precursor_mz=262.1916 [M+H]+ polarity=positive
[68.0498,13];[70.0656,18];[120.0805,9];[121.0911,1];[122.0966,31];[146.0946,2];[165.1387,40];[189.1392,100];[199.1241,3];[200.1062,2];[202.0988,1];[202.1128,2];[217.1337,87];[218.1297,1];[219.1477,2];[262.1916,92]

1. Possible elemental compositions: C15H23N3O (+0.8 ppm), C13H28NO2P (-5.5 ppm), C14H28ClNO (-6.2 ppm), C8H20FN9 (+6.7 ppm); 5 CHNOPSFCl formulas within 10 ppm
2. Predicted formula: C15H23N3O
3. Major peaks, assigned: 217.1337 C13H17N2O+, 189.1392 C12H17N2+, 165.1387 C10H17N2+
4. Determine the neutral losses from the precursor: C2H7N (dimethylamine or ethylamine) to 217.1337
5. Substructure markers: 70.0656 = pyrrolinium (proline/pyrrolidine immonium)
6. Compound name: N-{3-[(dimethylamino)methyl]-5-methylphenyl}pyrrolidine-2-carboxamide
7. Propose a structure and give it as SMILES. Cc1cc(CN(C)C)cc(NC(=O)C2CCCN2)c1
8. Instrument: Bruker timsTOF Pro 2
9. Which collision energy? 20 eV
10. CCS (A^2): 171.1
